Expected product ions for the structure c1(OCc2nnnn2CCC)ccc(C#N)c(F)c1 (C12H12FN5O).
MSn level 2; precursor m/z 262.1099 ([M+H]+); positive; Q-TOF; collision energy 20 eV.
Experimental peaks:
177.047/100
220.064/44 C9H7FN5O+
138.036/41 C7H5FNO+
150.036/21 C8H5FNO+
262.111/13 C12H13FN5O+
85.051/6 C2H5N4+
219.093/5
164.062/3
CCS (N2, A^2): 166.4
